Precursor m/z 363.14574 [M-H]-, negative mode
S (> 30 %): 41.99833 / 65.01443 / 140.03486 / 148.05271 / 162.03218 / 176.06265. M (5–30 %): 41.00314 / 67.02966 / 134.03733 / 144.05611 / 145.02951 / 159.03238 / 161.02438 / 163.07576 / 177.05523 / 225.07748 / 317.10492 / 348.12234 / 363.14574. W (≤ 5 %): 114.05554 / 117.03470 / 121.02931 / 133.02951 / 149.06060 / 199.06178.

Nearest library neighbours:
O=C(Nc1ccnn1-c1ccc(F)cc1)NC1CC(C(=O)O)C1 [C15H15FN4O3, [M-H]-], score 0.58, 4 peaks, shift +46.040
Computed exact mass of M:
364.1535
Candidate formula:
C20H20N4O3
State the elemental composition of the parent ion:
C20H19N4O3-
Formula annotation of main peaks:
177.05523 C10H9O3-; 65.01443 C3HN2-; 41.99833 CNO-
Fingerprint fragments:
41.99833 = cyanate
What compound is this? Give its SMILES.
O(C)c1ccc2c(c1)CC(C(=O)NCc1ccnc(-n3ccnc3)c1)CO2
MS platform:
Orbitrap ID-X, MSn scans merged into one pseudo-MS2
Which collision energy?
NCE 20/30/40/60 merged
